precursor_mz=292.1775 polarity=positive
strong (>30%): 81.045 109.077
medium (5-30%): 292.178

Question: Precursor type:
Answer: [M+H]+
Question: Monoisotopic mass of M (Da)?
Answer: 291.1695
Question: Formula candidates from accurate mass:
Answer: C14H21N5O2 (+2.4 ppm), C14H29NOS2 (+4.0 ppm), C9H22ClN9 (+5.3 ppm); 9 CHNOPSFCl formulas within 10 ppm
Question: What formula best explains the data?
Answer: C14H21N5O2
Question: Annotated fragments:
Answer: 109.077 C6H9N2+; 81.045 C4H5N2+
Question: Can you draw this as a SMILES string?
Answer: n1ccc(CNCC2CCC(c3nc(C)no3)O2)n1CC
Question: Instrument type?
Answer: Bruker timsTOF Pro 2
Question: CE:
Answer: stepped 20/40/60 eV
Question: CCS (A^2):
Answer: 166.4
